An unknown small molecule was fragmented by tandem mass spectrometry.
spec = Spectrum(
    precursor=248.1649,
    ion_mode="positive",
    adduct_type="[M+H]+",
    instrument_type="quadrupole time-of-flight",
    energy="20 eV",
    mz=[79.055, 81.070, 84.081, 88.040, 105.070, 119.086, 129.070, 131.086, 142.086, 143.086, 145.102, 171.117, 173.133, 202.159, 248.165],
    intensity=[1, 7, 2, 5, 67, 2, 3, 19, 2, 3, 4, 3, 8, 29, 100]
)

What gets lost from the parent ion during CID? CH2O2 (formic acid (or H2O + CO)) to 202.159; C2H5NO2 (glycine) to 173.133
Assigned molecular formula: C15H21NO2
Substance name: 2-[2-(3-methylphenyl)azepan-1-yl]acetic acid
SMILES: O=C(O)CN1CCCCCC1c1cccc(C)c1
